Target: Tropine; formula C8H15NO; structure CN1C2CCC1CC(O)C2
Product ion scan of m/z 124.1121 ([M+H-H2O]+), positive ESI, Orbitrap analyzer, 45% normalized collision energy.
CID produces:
over 30%	96.081 / 42.034 / 46.065 / 67.054 / 124.112
